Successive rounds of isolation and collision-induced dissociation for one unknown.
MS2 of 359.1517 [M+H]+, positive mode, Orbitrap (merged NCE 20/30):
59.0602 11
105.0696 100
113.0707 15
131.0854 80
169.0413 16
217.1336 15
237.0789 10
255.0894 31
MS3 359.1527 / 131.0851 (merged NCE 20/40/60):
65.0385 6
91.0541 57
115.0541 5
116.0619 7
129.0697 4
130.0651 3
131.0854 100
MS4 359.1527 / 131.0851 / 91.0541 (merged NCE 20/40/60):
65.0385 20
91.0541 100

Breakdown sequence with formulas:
C20H24ClN2O2+, minus C10H13ClN2O2 gives C10H11+, minus C3H4 gives C7H7+
Composition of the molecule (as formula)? C20H23ClN2O2. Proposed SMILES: Cc1cc(OC(C)C(=O)NN=CCC(C)c2ccccc2)ccc1Cl.
